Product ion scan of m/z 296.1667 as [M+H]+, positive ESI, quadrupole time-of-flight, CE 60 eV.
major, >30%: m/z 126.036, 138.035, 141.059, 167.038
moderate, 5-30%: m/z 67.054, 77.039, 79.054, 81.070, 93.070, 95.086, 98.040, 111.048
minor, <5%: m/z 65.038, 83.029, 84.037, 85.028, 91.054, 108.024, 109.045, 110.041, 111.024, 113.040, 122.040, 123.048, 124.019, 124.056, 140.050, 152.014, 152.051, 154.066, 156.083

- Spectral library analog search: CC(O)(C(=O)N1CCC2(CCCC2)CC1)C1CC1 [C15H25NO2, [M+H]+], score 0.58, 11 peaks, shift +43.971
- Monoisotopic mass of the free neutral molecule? 295.1584
- Formula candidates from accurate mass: C13H23F2NO4 (-0.3 ppm), C11H26ClN5S (-1.1 ppm), C9H22FN7OS (+1.2 ppm), C16H22FNO3 (+3.6 ppm), C11H25N3O4S (+9.6 ppm); 17 CHNOPSFCl formulas within 10 ppm
- Which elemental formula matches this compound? C16H22FNO3
- Translate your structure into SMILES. COc1cc(F)ccc1N(C)C(=O)CCC1CCC(C)O1
